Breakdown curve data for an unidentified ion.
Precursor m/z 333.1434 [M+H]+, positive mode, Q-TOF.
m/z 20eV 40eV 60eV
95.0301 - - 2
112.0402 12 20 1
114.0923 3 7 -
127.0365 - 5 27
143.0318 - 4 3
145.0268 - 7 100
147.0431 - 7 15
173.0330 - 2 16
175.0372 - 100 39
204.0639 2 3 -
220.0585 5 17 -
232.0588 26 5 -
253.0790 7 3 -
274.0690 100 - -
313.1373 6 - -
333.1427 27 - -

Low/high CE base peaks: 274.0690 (C12H11F3NO3+) / 145.0268 (C7H4F3+).
What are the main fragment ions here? 274.0690 C12H11F3NO3+; 232.0588 C10H9F3NO2+; 220.0585 C9H9F3NO2+; 175.0372 C8H6F3O+; 147.0431 C9H7O2+; 145.0268 C7H4F3+. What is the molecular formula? C15H19F3N2O3. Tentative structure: CC(C)NC(=O)CCNC(=O)COc1ccc(C(F)(F)F)cc1.
